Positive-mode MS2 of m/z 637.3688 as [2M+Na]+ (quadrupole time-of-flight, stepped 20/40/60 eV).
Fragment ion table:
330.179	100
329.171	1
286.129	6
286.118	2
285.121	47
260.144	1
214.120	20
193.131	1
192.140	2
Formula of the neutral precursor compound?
C16H25N3O3
Name:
3-ethyl-1-{2-[(4-methyl-2-propoxyphenyl)amino]propanoyl}urea
Elucidated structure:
CCCOc1cc(C)ccc1NC(C)C(=O)NC(=O)NCC
